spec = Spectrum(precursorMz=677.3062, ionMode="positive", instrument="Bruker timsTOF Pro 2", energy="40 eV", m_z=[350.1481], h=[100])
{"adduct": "[2M+Na]+", "formula": "C18H21N3O3", "fragments": "350.1481 C18H21N3NaO3+", "rdbe": "10"}
